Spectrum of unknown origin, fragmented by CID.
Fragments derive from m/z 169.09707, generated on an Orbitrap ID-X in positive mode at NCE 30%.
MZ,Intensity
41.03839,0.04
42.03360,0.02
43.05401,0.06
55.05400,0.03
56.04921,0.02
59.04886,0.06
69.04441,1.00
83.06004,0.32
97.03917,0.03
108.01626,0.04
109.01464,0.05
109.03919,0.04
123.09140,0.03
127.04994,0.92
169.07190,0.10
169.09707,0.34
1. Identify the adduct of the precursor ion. [M+H]+
2. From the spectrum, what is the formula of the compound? C8H12N2O2
3. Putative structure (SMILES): CC(C)C(C(=O)O)n1ccnc1
